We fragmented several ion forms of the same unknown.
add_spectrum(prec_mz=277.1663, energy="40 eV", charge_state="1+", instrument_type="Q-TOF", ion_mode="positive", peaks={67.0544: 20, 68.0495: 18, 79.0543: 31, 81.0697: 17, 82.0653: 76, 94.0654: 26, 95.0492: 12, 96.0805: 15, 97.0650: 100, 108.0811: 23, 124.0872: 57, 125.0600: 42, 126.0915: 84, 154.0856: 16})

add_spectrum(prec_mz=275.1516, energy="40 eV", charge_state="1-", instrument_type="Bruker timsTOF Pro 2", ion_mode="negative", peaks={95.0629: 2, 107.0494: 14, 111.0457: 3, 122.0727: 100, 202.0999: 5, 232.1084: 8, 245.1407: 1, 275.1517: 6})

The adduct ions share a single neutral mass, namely 276.1590 from 277.1663 as [M+H]+; 276.1589 from 275.1516 as [M-H]-.
1. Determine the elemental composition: C14H20N4O2
2. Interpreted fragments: from the [M-H]- precursor, 232.1084 C12H14N3O2-, 202.0999 C11H12N3O-, 122.0727 C6H8N3-, 107.0494 C7H7O-
3. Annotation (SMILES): CCc1ncc(NC(=O)C23CNCC2CCOC3)cn1
